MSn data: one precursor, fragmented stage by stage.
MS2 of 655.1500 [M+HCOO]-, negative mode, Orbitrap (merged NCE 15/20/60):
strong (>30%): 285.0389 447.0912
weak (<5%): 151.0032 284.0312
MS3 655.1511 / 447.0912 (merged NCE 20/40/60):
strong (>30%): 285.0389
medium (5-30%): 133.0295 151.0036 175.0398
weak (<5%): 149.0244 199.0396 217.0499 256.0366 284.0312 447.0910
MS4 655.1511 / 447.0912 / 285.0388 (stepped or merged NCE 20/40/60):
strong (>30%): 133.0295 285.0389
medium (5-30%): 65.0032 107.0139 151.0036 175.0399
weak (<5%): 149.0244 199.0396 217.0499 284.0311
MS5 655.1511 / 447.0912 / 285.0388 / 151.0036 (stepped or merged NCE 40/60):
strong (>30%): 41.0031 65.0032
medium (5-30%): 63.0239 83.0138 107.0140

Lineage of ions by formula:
C28H31O18-, minus C7H12O7 gives C21H19O11-, minus C6H10O5 gives C15H9O6-
Formula	C27H30O16
Class	Flavonoids / Flavonoid glycosides
Name	Luteolin 3',4'-di-O-beta-D-glucopyranoside
Smiles	O=c1cc(-c2ccc(OC3OC(CO)C(O)C(O)C3O)c(OC3OC(CO)C(O)C(O)C3O)c2)oc2cc(O)cc(O)c12
